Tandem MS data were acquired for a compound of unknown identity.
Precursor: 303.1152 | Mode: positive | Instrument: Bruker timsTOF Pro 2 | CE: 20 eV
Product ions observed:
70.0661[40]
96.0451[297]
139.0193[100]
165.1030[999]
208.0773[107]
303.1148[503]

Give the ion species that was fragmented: [M+H]+. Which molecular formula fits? C16H15FN2O3. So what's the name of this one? 5-fluoro-2-[3-(pyridin-3-yloxy)pyrrolidine-1-carbonyl]phenol. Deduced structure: O=C(c1ccc(F)cc1O)N1CCC(Oc2cccnc2)C1.
